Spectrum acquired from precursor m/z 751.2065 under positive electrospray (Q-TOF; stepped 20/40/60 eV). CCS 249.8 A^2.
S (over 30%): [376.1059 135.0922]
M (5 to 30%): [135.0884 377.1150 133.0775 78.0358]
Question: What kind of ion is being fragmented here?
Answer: [2M+H]+
Question: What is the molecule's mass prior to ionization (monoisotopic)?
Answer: 375.1001
Question: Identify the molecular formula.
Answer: C16H17N5O4S
Question: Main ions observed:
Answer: 135.0922 C8H11N2+, 133.0775 C8H9N2+
Question: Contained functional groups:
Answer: sulfonamide, benzene ring, imidazole, pyrimidine
Question: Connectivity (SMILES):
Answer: Cn1ccnc1C(NS(=O)(=O)c1ccc2[nH]c(=O)[nH]c(=O)c2c1)C1CC1
